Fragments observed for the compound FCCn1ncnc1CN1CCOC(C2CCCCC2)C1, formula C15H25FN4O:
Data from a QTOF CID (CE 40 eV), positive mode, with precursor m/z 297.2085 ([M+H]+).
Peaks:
Major:
182.154 [C11H20NO+]
Moderate:
72.081 [C4H10N+] / 86.061 [C4H8NO+] / 100.076 [C5H10NO+]
Minor:
83.086 [C6H11+] / 99.068 / 109.101 [C8H13+] / 137.121 / 152.144 [C10H18N+] / 183.150
